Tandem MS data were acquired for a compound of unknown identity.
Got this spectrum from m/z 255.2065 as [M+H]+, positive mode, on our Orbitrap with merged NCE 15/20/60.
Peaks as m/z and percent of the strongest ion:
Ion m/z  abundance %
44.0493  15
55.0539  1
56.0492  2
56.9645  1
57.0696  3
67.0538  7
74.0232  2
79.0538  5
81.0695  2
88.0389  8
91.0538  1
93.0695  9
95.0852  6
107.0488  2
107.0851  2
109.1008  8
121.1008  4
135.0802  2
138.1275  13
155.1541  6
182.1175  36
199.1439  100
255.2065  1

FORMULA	C14H26N2O2
GROUPS	primary amine, carbamate, piperidine
SMILES	CC(C)(C)OC(=O)N1CCC2(CCC(N)C2)CC1
